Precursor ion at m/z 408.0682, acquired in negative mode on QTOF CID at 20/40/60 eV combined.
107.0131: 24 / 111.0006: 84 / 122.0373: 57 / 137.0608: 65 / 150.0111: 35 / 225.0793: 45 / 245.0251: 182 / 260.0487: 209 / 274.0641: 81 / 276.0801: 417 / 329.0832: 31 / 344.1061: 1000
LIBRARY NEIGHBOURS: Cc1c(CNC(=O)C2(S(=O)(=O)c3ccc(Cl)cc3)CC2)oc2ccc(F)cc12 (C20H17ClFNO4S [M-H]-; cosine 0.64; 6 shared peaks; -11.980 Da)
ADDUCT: [M-H]-
FORMULA: C19H20ClNO5S
FRAGMENTS: 329.0832 C18H17O4S-, 137.0608 C8H9O2-, 111.0006 C6H4Cl-
SMILES: COc1ccc(CNC(=O)C2(S(=O)(=O)c3ccc(Cl)cc3)CC2)cc1OC
NAME: 1-(4-chlorobenzenesulfonyl)-N-[(3,4-dimethoxyphenyl)methyl]cyclopropane-1-carboxamide
